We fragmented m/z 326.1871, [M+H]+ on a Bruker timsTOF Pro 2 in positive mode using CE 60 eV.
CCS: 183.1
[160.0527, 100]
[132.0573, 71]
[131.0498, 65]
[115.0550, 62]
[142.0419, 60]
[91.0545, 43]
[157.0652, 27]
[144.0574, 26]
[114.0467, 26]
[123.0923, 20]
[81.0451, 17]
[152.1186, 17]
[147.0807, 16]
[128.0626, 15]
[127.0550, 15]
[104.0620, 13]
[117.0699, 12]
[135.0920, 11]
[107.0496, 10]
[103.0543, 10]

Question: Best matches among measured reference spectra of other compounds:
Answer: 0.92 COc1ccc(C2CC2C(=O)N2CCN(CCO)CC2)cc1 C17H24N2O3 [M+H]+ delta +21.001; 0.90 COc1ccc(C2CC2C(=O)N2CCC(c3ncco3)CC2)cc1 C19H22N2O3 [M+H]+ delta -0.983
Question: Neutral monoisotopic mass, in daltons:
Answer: 325.1790
Question: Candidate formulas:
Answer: C14H26F3N3S (-0.4 ppm), C19H23N3O2 (+2.4 ppm), C12H20FN9O (+7.2 ppm); 28 CHNOPSFCl formulas within 10 ppm
Question: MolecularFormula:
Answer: C19H23N3O2
Question: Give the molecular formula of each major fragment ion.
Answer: 160.0527 C8H6N3O+; 132.0573 C7H6N3+; 131.0498 C9H7O+
Question: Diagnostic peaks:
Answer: 91.0545 = benzyl/tropylium
Question: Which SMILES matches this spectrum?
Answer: COc1ccc(C2CC2C(=O)N2CCCC(c3ccn[nH]3)C2)cc1
